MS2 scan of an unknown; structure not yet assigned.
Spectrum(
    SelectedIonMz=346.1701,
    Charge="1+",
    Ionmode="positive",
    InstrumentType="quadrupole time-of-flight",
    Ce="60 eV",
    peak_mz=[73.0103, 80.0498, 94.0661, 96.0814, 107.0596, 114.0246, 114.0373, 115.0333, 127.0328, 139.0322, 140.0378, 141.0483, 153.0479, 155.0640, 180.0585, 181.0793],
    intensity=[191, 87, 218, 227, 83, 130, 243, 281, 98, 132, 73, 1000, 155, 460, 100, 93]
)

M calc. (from [M+H]+): 346.1701 - 1.0073 = 345.1628 Da
46 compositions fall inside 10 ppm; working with C17H23N5OS (+1.4 ppm; RDBE 9).
Major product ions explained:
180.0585 C8H10N3S+, loss of C9H14N2O
155.0640 C7H11N2S+, loss of C10H13N3O
153.0479 C7H9N2S+, loss of C10H15N3O
141.0483 C6H9N2S+, loss of C11H15N3O
139.0322 C6H7N2S+, loss of C11H17N3O
115.0333 C4H7N2S+, loss of C13H17N3O
114.0246 C4H6N2S+, loss of C13H18N3O
96.0814 C6H10N+, loss of C11H14N4OS
94.0661 C6H8N+, loss of C11H16N4OS
These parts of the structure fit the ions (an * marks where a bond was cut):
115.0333 *N(*)c1nc(C)cs1
114.0246 *N(*)c1nc(C)cs1
94.0661 *Cc1ccccn1
Hence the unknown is Cc1csc(N2CCN(CC(=O)NCc3ccccn3)CC2C)n1, corresponding to C17H23N5OS.
